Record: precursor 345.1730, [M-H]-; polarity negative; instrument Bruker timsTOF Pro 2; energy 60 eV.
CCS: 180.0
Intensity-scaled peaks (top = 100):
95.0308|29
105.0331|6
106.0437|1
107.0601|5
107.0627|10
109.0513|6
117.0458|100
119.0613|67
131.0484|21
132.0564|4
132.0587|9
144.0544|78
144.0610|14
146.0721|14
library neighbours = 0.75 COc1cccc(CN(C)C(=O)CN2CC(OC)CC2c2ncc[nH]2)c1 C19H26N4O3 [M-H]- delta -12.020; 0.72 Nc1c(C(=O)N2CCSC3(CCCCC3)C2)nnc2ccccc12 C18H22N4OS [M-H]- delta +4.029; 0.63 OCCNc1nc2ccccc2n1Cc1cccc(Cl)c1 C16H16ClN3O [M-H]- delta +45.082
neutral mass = 346.1805
formula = C18H23FN4O2
rdbe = 9
groups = amide; methoxy; tertiary amine; benzene ring; pyrrolidine; imidazole; aryl fluoride
smiles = COC1CC(c2ncc[nH]2)N(CC(=O)N(C)Cc2ccccc2F)C1
name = N-[(2-fluorophenyl)methyl]-2-[(4R)-2-(1H-imidazol-2-yl)-4-methoxypyrrolidin-1-yl]-N-methylacetamide
